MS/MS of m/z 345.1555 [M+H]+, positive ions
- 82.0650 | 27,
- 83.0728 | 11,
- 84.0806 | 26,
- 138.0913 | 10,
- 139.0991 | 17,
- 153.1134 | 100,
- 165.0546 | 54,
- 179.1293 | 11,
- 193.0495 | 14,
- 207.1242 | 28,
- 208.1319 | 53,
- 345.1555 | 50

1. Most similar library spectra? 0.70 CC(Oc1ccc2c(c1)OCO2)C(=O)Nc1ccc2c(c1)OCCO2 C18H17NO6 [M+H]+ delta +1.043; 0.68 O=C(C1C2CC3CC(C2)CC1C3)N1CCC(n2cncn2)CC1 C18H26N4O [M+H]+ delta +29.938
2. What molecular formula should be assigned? C17H20N4O4
3. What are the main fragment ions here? 207.1242 C10H15N4O+; 165.0546 C9H9O3+; 153.1134 C7H13N4+
4. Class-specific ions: 84.0806 = tetrahydropyridinium (piperidine type)
5. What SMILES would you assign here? CC(Oc1ccc2c(c1)OCO2)C(=O)N1CCC(n2nccn2)CC1
6. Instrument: Orbitrap ID-X
7. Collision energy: 20% (normalized)
